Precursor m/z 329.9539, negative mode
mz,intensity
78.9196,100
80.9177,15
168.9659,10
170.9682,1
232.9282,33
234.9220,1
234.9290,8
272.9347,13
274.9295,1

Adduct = [M-H]-
Formula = C10H10BrN3O3S
Diagnostic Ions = 78.9196 = bromide
Smiles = Cc1nc(NS(=O)(=O)c2cc(Br)ccc2C)no1
Instrument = Bruker timsTOF Pro 2
Collision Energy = 40 eV
Ccs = 160.8
